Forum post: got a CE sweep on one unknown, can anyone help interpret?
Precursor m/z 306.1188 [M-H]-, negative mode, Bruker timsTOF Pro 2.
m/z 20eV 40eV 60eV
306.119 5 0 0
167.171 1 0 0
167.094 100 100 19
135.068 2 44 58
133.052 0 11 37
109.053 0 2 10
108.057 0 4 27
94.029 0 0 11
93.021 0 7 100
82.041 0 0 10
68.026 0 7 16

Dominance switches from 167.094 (C7H11N4O-) to 93.021 (C3HN4-) across the collision energy range.
{"fragments": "167.094 C7H11N4O-; 133.052 C6H5N4-; 94.029 C5H4NO-; 93.021 C3HN4-; 82.041 C3H4N3-; 68.026 C2H2N3-", "formula": "C11H16F3N5O2", "smiles": "COC1CC(c2ncn[nH]2)N(C(=O)NC(C)C(F)(F)F)C1"}
